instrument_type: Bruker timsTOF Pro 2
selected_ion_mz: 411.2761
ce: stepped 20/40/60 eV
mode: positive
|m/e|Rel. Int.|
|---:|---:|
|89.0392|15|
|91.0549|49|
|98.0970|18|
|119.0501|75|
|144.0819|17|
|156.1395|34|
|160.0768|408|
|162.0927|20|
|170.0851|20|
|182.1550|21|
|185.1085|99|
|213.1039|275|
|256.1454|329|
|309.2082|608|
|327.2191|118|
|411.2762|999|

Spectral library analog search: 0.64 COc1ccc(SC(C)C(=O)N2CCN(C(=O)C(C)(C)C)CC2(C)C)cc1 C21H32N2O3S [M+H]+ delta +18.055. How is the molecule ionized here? [M+H]+. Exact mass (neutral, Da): 410.2682. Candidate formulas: C24H34N4O2 (+1.6 ppm), C20H39FO7 (+2.1 ppm), C16H38N6O4S (+3.2 ppm), C18H39ClN4O4 (+6.9 ppm), C19H32F2N8 (-7.3 ppm); 43 CHNOPSFCl formulas within 10 ppm. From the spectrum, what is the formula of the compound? C24H34N4O2. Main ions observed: 309.2082 C19H25N4+, 256.1454 C15H18N3O+, 160.0768 C10H10NO+. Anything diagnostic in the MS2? 91.0549 = benzyl/tropylium. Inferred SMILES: Cc1cc(C)n(Cc2cccc(C(=O)N3CCN(C(=O)C(C)(C)C)CC3(C)C)c2)n1.
